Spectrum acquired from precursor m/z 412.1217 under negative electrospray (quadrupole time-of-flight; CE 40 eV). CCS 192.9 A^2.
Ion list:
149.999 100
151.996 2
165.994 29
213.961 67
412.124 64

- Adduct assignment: [M-H]-
- Calculate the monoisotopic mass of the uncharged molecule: 413.1288
- Suggest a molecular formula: C17H24ClN5O3S
- How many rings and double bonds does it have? 8
- Elucidated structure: O=S(=O)(c1c[nH]c2nccc(Cl)c12)N1CCN(CC(=O)N(CC)CC)CC1
